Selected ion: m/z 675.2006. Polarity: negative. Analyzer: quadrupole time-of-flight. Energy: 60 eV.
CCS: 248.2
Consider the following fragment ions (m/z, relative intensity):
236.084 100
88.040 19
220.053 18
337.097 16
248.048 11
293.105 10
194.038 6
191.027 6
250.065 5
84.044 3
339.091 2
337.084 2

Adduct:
[2M-H]-
Exact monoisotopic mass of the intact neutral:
338.1033
From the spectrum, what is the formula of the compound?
C16H19ClN2O4
Rings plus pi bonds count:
8
Substructure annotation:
carboxylic acid, amide, lactam, benzene ring, aryl chloride
Translate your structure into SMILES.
CN(CC(=O)O)C(=O)C1CCC(=O)N(C)C1c1cccc(Cl)c1
